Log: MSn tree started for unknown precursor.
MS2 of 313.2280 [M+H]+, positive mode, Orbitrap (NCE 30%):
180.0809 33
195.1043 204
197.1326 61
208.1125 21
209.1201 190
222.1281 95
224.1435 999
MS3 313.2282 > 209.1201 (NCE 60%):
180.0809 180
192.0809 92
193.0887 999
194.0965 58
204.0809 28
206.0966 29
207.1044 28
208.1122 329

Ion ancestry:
C20H29N2O+ -(C5H14NO)-> C15H15N+
Suggest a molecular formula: C20H28N2O
Predicted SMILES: n1ccc(C(OCCN(C)C)c2c(CC)cccc2CC)cc1
